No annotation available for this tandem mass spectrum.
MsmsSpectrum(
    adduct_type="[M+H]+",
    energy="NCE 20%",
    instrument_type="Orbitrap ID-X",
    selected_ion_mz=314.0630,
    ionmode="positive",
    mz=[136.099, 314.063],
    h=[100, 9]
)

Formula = C12H15N3O3S2
Smiles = COc1cc(S(=O)(=O)Nc2ccccc2N(C)C)sn1
